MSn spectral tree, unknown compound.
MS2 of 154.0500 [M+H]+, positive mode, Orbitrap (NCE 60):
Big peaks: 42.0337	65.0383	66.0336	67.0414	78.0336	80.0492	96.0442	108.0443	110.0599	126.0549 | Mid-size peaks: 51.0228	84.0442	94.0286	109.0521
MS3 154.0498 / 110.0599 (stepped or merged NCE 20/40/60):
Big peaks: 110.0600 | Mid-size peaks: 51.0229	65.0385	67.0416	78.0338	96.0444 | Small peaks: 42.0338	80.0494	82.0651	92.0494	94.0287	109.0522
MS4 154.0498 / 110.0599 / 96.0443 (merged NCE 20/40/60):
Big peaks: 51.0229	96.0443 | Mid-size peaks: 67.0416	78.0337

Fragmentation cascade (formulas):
C7H8NO3+, minus CO2 gives C6H8NO+, minus CH2 gives C5H6NO+
Formula: C7H7NO3
Smiles: Cn1ccc(C(=O)O)cc1=O
